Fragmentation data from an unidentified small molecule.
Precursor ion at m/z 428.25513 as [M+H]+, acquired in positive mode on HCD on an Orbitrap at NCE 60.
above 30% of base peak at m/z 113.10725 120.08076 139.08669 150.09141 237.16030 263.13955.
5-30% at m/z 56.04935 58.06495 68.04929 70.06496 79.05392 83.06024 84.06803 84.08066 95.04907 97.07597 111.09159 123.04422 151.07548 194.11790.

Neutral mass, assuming [M+H]+: 428.25513 - 1.0073 = 427.2479 Da.
Tolerance 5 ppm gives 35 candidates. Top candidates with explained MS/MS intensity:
C17H33N9O2S +0.1 ppm, 100%
C21H34FN3O5 -0.9 ppm, 100%
C24H33N3O4 +1.7 ppm, 100%
C19H34ClN7O2 +3.8 ppm, 100%
C18H34N7O3P +4.2 ppm, 100%
Coverage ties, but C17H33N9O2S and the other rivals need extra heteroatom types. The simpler C24H33N3O4 is right (+1.7 ppm; RDBE 10).
My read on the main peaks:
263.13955 C14H19N2O3+, loss of C10H15NO
237.16030 C13H21N2O2+, loss of C11H13NO2
150.09141 C9H12NO+, loss of C15H22N2O3
139.08669 C7H11N2O+, loss of C17H23NO3
120.08076 C8H10N+, loss of C16H24N2O4
113.10725 C6H13N2+, loss of C18H21NO4
84.08066 C5H10N+, loss of C19H24N2O4
70.06496 C4H8N+, loss of C20H26N2O4
68.04929 C4H6N+, loss of C20H28N2O4
Assign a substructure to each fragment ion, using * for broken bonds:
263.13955 *C(=O)N1CCN(CCOc2ccccc2OC)CC1
237.16030 *N1CCN(CCOc2ccccc2OC)CC1
150.09141 *C1(n2cccc2)CCOCC1
113.10725 *CCN1CCN(*)CC1
The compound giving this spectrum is EiM08-39186, C24H33N3O4, SMILES COc1ccccc1OCCN1CCN(C(=O)CC2(n3cccc3)CCOCC2)CC1.
